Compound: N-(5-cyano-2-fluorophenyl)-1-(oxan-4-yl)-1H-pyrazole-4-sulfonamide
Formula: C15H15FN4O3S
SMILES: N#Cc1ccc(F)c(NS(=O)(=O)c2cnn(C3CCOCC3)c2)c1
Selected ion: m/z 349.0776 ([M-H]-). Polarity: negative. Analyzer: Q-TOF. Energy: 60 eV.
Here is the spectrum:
            Ion m/z  Relative intensity
            114.023                 100
            134.028                  46
            135.036                  30
            153.033                  26
            216.995                  23
            180.044                  17
            113.015                  12
             87.011                  12
            140.026                  12
            121.078                  11
            129.985                  10
             67.029                  10
            133.021                  10
            100.019                   9
            126.022                   8
Ion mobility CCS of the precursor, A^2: 180.0
